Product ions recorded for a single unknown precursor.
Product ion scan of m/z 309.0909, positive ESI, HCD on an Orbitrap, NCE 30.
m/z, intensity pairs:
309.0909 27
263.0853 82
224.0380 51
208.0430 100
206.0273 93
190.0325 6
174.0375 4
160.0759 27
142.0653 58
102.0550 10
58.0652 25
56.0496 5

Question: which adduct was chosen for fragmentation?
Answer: [M+H]+
Question: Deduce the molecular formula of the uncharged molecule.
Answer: C14H16N2O4S
Question: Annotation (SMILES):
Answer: Cc1cc(S(=O)(=O)N(C)C(C)C(=O)O)c2ncccc2c1
